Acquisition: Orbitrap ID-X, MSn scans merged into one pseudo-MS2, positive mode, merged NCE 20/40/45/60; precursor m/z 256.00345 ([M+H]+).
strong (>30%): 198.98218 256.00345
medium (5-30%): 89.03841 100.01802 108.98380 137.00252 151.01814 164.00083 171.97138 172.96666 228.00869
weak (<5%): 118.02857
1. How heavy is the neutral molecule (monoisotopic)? 254.9966
2. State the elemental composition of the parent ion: C10H8Cl2N3O+
3. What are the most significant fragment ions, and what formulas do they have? 228.00869 C9H8Cl2N3+, 198.98218 C8H5Cl2N2+, 171.97138 C7H4Cl2N+, 164.00083 C7H3ClN3+, 151.01814 C8H6ClN+, 108.98380 C6H2Cl+, 100.01802 C7H2N+, 89.03841 C7H5+
4. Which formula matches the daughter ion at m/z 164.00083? C7H3ClN3+
5. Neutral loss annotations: CO (carbon monoxide) to 228.00869
6. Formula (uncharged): C10H7Cl2N3O
7. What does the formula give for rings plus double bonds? 8
8. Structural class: Benzodiazines
9. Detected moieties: aniline nitrogen; guanidine; benzene ring; aryl chloride
10. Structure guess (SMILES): O=C1CN2Cc3c(ccc(Cl)c3Cl)NC2=N1
11. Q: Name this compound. anagrelide
